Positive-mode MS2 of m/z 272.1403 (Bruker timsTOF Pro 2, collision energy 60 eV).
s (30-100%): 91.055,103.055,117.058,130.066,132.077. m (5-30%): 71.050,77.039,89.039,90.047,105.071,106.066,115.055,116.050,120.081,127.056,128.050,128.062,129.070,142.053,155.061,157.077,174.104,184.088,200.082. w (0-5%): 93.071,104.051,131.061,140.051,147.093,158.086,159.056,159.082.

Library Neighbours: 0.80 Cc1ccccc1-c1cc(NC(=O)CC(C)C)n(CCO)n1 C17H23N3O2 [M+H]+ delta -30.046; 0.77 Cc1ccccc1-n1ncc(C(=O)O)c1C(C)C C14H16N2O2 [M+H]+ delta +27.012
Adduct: [M+H]+
Formula: C15H17N3O2
Diagnostic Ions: 77.039 = phenyl
Smiles: Cc1ccccc1-c1cc(NC(=O)C2CCCO2)[nH]n1
